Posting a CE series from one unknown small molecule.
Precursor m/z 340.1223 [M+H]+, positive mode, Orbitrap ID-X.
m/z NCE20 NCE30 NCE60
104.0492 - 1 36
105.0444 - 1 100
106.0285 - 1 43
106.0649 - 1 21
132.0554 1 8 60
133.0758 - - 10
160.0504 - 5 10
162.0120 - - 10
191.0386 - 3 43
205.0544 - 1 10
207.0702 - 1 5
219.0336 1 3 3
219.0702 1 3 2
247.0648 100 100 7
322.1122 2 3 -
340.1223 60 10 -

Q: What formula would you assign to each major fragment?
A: 247.0648 C11H11N4OS+; 191.0386 C8H7N4S+; 162.0120 C7H4N3S+; 106.0649 C7H8N+; 104.0492 C7H6N+
Q: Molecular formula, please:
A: C17H17N5OS
Q: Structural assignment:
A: CCn1c(SCC(=O)Nc2ccccc2)nnc1-c1cccnc1
